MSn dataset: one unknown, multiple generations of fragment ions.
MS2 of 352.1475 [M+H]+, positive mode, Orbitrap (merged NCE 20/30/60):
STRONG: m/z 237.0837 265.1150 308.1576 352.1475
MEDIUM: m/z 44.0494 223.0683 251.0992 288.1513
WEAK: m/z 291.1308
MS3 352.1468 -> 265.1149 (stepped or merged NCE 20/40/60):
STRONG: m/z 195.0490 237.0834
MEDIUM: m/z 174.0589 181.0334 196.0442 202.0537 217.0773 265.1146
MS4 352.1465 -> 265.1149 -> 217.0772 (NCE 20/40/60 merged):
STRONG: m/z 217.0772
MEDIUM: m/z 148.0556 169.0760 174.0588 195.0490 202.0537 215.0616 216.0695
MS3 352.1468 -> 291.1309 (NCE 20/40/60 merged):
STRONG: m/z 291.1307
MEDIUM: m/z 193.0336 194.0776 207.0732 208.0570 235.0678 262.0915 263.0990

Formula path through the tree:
C17H20F2N3O3+ -(C3H5NO2)-> C14H15F2N2O+ -(C2H5F)-> C12H10FN2O+
C17H20F2N3O3+ -(CH3NO2)-> C16H17F2N2O+
formula: C17H19F2N3O3
class: Quinoline carboxylic acids
smiles: CCn1cc(C(=O)O)c(=O)c2cc(F)c(N3CCNC(C)C3)c(F)c21
name: lomefloxacin
